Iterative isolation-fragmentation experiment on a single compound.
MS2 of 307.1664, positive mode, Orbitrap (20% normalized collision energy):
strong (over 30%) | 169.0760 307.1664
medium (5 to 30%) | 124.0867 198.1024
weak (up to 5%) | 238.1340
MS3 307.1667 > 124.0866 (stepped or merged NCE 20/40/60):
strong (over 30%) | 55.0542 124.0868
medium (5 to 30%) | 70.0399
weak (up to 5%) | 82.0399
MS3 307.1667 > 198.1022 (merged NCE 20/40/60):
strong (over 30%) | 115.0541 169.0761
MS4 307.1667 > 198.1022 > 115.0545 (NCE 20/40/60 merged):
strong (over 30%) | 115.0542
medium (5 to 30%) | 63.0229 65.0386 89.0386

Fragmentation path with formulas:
C17H19N6+ -(C11H9N3)-> C6H10N3+
C17H19N6+ -(C5H7N3)-> C12H12N3+ -(C3H5N3)-> C9H7+
- Adduct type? [M+H]+
- Elemental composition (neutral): C17H18N6
- Resolved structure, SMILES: c1ncc(-c2ccc(CN3CC(Cn4cncn4)C3)cc2)cn1
